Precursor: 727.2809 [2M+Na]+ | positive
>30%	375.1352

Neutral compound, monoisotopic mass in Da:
352.1457
Molecular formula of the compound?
C17H24N2O4S
Peak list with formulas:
375.1352 C17H24N2NaO4S+
Instrument:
Bruker timsTOF Pro 2
Which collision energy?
60 eV
CCS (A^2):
263.0
